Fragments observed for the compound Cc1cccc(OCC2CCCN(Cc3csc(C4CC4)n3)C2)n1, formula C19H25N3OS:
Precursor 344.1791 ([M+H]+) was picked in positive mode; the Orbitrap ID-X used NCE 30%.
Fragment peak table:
x: 138.037 height: 16 annotation: C7H8NS+
x: 181.079 height: 5 annotation: C9H13N2S+
x: 235.126 height: 100 annotation: C13H19N2S+
x: 344.179 height: 4 annotation: C19H26N3OS+
